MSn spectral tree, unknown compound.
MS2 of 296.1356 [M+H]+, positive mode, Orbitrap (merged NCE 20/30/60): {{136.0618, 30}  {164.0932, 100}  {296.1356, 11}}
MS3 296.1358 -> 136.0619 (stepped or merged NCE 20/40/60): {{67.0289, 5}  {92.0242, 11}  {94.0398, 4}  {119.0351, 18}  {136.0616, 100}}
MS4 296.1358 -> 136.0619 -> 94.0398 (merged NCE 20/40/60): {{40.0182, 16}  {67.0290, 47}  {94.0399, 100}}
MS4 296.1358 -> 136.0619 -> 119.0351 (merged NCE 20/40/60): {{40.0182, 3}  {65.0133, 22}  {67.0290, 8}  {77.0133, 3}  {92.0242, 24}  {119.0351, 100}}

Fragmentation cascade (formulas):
C12H18N5O4+ -(C7H12O4)-> C5H6N5+ -(CH2N2)-> C4H4N3+
C12H18N5O4+ -(C7H12O4)-> C5H6N5+ -(H3N)-> C5H3N4+
{"formula": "C12H17N5O4", "name": "n6-ethyladenosine", "smiles": "CCNc1ncnc2c1ncn2C1OC(CO)C(O)C1O"}
